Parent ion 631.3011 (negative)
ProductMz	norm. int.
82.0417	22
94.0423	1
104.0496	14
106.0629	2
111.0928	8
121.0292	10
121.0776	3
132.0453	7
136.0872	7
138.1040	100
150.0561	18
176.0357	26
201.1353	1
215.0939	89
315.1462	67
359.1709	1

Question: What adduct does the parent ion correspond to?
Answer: [2M-H]-
Question: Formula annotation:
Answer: C16H20N4O3
Question: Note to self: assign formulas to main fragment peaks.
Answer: 315.1462 C16H19N4O3-; 215.0939 C11H11N4O-; 176.0357 C9H6NO3-; 150.0561 C8H8NO2-; 138.1040 C7H12N3-; 121.0292 C7H5O2-; 104.0496 C7H6N-; 82.0417 C3H4N3-
Question: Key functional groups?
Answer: carboxylic acid; urea; benzene ring; pyrazole
Question: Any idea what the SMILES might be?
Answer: CC(C)Cn1cc(NC(=O)NCc2ccc(C(=O)O)cc2)cn1
Question: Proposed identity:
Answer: 4-[({[1-(2-methylpropyl)-1H-pyrazol-4-yl]carbamoyl}amino)methyl]benzoic acid
Question: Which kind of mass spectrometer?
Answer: Bruker timsTOF Pro 2
Question: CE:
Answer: 60 eV
Question: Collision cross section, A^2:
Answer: 240.6
